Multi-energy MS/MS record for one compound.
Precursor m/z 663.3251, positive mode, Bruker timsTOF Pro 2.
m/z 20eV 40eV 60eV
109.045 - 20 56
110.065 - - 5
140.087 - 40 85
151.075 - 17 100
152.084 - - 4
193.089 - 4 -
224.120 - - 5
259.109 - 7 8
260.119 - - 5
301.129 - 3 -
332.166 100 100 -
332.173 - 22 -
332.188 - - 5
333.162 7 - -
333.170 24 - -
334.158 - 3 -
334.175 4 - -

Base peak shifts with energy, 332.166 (C19H23FNO3+) first, then 151.075 (C9H11O2+) at the top of the ramp.
1. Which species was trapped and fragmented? [2M+H]+
2. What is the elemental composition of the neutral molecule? C19H22FNO3
3. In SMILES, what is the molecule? COc1ccc(CCC(=O)N(C)Cc2ccccc2F)cc1OC
